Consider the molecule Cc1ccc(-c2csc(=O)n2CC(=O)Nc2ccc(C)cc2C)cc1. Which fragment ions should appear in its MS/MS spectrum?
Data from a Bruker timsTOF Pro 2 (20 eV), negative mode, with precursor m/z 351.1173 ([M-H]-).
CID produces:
> [170.061, 6]
> [176.054, 9]
> [190.033, 3]
> [204.049, 100]
> [307.127, 5]
> [351.118, 76]
